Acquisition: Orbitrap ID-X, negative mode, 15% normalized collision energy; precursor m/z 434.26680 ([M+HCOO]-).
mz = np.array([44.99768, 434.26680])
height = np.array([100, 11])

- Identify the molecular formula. C22H35N3O3
- Formula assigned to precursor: C23H36N3O5-
- Structure, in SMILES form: CC1CC(CNC(=O)NCC2CCN(CC(O)c3ccccc3)CC2)CCO1
